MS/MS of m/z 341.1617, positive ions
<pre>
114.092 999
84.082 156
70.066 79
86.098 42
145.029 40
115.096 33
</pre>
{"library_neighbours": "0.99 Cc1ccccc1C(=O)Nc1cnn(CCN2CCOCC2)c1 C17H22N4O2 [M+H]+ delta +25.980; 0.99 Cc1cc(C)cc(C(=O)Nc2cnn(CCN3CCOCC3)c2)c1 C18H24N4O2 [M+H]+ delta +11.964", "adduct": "[M+H]+", "formula": "C18H20N4O3", "fragments": "145.029 C9H5O2+, 114.092 C6H12NO+, 86.098 C5H12N+, 84.082 C5H10N+, 70.066 C4H8N+", "rdbe": "11", "smiles": "O=C(Nc1ccn(CCN2CCOCC2)n1)c1coc2ccccc12", "name": "N-{1-[2-(morpholin-4-yl)ethyl]-1H-pyrazol-3-yl}-1-benzofuran-3-carboxamide", "instrument": "Bruker timsTOF Pro 2", "collision_energy": "60 eV", "ccs": "180.8"}
